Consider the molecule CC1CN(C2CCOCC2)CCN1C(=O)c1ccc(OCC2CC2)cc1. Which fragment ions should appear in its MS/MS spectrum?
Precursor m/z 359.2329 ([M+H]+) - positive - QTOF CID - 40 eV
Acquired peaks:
(93.0337 : 0.03)
(121.0288 : 1.00)
(175.0759 : 0.12)
